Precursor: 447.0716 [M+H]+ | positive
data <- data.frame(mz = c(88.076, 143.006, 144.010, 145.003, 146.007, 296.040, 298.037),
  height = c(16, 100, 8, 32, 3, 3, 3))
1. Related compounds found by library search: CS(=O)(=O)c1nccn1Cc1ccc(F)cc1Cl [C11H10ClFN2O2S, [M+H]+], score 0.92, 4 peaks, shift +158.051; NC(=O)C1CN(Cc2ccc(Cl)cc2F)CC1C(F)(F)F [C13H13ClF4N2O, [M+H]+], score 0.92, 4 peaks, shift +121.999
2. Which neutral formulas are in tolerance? C19H21Cl2FN2O3S (+2.1 ppm), C20H11ClF4N6 (-6.0 ppm), C12H17ClF6N4O3S (+6.5 ppm); 395 CHNOPSFCl formulas within 10 ppm
3. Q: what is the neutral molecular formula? C19H21Cl2FN2O3S
4. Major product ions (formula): 143.006 C7H5ClF+; 88.076 C4H10NO+
5. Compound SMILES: O=S(=O)(Cc1ccc(F)c(Cl)c1)NCC(c1ccccc1Cl)N1CCOCC1
6. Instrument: Bruker timsTOF Pro 2
7. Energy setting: 40 eV
8. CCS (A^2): 191.6
